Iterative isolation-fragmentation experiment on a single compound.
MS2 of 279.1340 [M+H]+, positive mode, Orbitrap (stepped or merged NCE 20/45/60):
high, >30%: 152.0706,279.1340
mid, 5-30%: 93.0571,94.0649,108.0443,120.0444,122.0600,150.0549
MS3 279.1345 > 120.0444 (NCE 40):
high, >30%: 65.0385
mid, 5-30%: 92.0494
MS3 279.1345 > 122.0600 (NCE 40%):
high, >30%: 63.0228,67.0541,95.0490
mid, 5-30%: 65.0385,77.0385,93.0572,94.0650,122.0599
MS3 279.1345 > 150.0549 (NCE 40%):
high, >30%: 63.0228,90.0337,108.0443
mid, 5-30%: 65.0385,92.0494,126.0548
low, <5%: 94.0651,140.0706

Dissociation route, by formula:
C14H19N2O4+ -(C7H13NO3)-> C7H6NO+
C14H19N2O4+ -(C7H11NO3)-> C7H8NO+
C14H19N2O4+ -(C6H11NO2)-> C8H8NO2+
Q: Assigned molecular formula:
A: C14H18N2O4
Q: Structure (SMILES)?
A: COCc1cncc(C(=O)N2CCCC(C(=O)O)C2)c1
